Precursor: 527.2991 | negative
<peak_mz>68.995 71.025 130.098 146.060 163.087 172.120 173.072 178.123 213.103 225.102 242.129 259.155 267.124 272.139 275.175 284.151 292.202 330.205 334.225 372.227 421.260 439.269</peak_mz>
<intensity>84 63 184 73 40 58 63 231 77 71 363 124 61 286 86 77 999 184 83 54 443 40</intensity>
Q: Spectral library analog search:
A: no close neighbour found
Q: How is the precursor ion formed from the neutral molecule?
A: [M+HCOO]-
Q: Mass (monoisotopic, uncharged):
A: 482.3005
Q: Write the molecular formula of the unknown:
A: C26H38N6O3
Q: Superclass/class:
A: Carboxylic acids and derivatives / Amino acids, peptides, and analogues
Q: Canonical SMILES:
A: NC(=O)C(Cc1ccccc1)NC(=O)C(CCCN=C(N)N)NC(=O)C12CC3CC(CC(C3)C1)C2
Q: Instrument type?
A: Orbitrap ID-X
Q: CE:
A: NCE 60%
